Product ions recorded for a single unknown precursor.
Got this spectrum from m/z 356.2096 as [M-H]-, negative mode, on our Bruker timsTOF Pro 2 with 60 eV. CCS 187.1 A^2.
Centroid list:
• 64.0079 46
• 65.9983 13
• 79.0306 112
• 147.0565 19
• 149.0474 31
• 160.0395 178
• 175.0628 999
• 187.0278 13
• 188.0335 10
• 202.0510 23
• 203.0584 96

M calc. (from [M-H]-): 356.2096 + 1.0073 = 357.2169 Da
29 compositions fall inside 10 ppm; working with C19H27N5O2 (+1.1 ppm; RDBE 9).
Fragments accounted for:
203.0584 C9H7N4O2-, loss of C10H19N
175.0628 C8H7N4O-, loss of C11H19NO
149.0474 C6H5N4O-, loss of C13H21NO
So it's Cn1ncc2c(=O)[nH]c(CCC(=O)N3CCC(C4CCCCC4)C3)nc21, which fits C19H27N5O2.
